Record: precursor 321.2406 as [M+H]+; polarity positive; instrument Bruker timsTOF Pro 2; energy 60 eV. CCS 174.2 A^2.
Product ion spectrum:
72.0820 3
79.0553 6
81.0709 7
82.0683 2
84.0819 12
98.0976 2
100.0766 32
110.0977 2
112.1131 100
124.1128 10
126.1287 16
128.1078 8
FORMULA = C16H28N6O
RDBE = 6
GROUPS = tertiary amine; piperidine; morpholine
SMILES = CC(c1nnnn1C1CC1)N1CCCCC1CN1CCOCC1
